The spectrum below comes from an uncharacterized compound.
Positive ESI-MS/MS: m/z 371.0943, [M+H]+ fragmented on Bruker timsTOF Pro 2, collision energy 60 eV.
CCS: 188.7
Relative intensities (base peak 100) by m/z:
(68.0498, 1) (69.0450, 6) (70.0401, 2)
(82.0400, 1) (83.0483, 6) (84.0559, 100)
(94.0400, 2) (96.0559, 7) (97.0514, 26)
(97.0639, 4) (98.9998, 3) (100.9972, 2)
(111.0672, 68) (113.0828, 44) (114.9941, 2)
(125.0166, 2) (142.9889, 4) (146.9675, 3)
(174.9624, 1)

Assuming [M+H]+, what neutral mass results? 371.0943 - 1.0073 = 370.0870 Da.
formula_candidates=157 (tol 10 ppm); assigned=C15H19ClN4O3S; error=+1.0 ppm; rdbe=8
My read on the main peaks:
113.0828 C4H9N4+, loss of C11H11ClO3S
111.0672 C4H7N4+, loss of C11H13ClO3S
98.9998 C5H4Cl+, loss of C10H16N4O3S
97.0514 C3H5N4+, loss of C12H15ClO3S
96.0559 C4H6N3+, loss of C11H14ClNO3S
84.0559 C3H6N3+, loss of C12H14ClNO3S
83.0483 C5H7O+, loss of C10H13ClN4O2S
Here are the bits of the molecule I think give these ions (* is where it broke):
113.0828 *NCc1cnnn1C
111.0672 *NCc1cnnn1C
97.0514 *NCc1cnnn1*
96.0559 *Cc1cnnn1C
Identification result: 5-chloro-2-(2-cyclopropylethoxy)-N-[(1-methyl-1H-1,2,3-triazol-5-yl)methyl]benzene-1-sulfonamide (C15H19ClN4O3S) with SMILES Cn1nncc1CNS(=O)(=O)c1cc(Cl)ccc1OCCC1CC1.
